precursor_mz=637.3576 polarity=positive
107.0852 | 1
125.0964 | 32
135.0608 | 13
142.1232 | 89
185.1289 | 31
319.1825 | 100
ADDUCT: [2M+H]+
FORMULA: C18H23FN2O2
FRAGMENTS: 185.1289 C9H17N2O2+, 142.1232 C8H16NO+, 135.0608 C9H8F+, 125.0964 C8H13O+
GROUPS: urea, benzene ring, aryl fluoride
SMILES: CC1(C)C(NC(=O)NC2CCc3ccc(F)cc32)C2CCOC21
INSTRUMENT: Bruker timsTOF Pro 2
COLLISION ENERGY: 40 eV
CCS: 254.6
